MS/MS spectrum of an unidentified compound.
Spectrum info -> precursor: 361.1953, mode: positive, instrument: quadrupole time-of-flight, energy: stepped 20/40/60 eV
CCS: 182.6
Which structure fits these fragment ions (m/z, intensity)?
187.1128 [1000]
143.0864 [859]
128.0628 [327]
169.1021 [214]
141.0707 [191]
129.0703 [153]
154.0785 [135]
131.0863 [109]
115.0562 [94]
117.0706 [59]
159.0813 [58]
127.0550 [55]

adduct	[M+H]+
neutral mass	360.1871
precursor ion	C20H29N2O2S+
fragments	187.1128 C13H15O+, 143.0864 C11H11+, 128.0628 C10H8+
formula	C20H28N2O2S
rdbe	8
groups	urea, thioether, benzene ring
smiles	C(NC(=O)NC1c2ccccc2CC12CCOCC2)C1(SCC)CC1
name	1-{1,3-dihydrospiro[indene-2,4'-oxan]-3-yl}-3-{[1-(ethylsulfanyl)cyclopropyl]methyl}urea
